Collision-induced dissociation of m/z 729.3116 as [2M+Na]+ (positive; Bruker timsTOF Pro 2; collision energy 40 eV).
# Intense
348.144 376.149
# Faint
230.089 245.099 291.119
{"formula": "C17H19N7O2", "precursor_ion": "C34H38N14NaO4+", "fragments": "376.149 C17H19N7NaO2+", "smiles": "Cc1noc(C2CCCN2C(=O)C(C)n2nnc(-c3ccccc3)n2)n1"}
